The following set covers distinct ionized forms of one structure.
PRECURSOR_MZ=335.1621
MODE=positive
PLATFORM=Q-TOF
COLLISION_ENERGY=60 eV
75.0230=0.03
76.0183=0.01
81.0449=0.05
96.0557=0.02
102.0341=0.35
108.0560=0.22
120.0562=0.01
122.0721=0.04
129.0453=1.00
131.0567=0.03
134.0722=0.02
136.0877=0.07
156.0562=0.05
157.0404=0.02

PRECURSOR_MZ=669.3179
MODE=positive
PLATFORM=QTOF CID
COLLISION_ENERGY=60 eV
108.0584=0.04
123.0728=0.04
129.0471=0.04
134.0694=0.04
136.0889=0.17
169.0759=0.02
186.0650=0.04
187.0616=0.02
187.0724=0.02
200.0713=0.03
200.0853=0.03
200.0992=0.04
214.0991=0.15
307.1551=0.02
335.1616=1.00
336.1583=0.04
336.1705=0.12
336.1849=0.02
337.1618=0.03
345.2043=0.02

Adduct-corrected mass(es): 334.1548 from 335.1621 as [M+H]+, 334.1553 from 669.3179 as [2M+H]+.
Formula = C18H18N6O
Fragments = from the [2M+H]+ precursor, 335.1616 C18H19N6O+, 214.0991 C12H12N3O+, 186.0650 C10H8N3O+, 136.0889 C7H10N3+, 134.0694 C7H8N3+
Smiles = O=C(c1cnc2ccccc2n1)N1CCCN(c2cccnn2)CC1
